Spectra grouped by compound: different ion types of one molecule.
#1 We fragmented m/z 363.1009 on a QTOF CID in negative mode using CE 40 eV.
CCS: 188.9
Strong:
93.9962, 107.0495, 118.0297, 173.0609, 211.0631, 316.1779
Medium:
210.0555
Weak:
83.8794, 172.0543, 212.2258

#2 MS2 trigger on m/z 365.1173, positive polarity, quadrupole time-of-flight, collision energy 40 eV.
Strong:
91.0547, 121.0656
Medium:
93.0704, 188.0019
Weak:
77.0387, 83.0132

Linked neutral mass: 364.1082 from 363.1009 as [M-H]-, 364.1100 from 365.1173 as [M+H]+
MolecularFormula: C17H20N2O5S. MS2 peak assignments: from the [M-H]- precursor, 210.0555 C13H8NO2-, 173.0609 C11H9O2-, 118.0297 C7H4NO-, 107.0495 C7H7O-, 93.9962 CH4NO2S-. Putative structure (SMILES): CNS(=O)(=O)c1cc(C(=O)N(Cc2ccccc2OC)C2CC2)co1.
